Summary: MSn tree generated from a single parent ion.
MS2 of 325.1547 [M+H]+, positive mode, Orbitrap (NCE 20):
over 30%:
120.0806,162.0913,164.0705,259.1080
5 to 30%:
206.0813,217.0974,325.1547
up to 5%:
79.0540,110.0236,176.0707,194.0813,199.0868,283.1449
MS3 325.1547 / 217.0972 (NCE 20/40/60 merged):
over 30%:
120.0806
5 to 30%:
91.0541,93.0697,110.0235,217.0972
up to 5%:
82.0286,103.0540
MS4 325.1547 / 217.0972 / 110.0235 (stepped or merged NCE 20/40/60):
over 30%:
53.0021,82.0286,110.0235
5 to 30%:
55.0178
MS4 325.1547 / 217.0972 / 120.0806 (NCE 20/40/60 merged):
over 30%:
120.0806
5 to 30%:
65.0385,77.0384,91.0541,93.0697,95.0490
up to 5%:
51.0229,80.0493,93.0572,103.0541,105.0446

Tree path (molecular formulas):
C19H21N2O3+, minus C7H8O gives C12H13N2O2+, minus C7H9N gives C5H4NO2+
C19H21N2O3+, minus C7H8O gives C12H13N2O2+, minus C4H3NO2 gives C8H10N+
formula: C19H20N2O3
name: N-[(1,3-dioxo-1,3,3a,4,7,7a-hexahydro-2H-4,7-methanoisoindol-2-yl)methyl]-N-(4-methylphenyl)acetamide
smiles: CC(=O)N(CN1C(=O)C2C3C=CC(C3)C2C1=O)c1ccc(C)cc1
